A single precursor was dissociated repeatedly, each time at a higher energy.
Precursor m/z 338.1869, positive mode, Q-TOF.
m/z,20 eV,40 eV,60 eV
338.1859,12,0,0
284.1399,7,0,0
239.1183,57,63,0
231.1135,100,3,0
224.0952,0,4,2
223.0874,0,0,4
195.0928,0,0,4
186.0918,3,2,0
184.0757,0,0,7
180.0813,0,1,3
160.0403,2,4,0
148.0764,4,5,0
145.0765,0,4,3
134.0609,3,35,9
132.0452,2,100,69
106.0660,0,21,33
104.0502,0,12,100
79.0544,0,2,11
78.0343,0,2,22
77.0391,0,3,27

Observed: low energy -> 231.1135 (C13H15N2O2+) base peak; high energy -> 104.0502 (C7H6N+) base peak.
1. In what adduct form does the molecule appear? [M+H]+
2. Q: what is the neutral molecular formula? C20H23N3O2
3. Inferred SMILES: CN(C(=O)c1cccc(NCC(=O)NCC2CC2)c1)c1ccccc1
